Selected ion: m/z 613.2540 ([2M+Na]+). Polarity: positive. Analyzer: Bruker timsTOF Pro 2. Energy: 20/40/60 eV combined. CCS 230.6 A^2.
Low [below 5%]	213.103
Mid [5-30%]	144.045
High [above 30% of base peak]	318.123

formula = C17H17N3O2
smiles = Cc1cc(C2CCCN2C(=O)c2cc3ccccc3[nH]2)no1
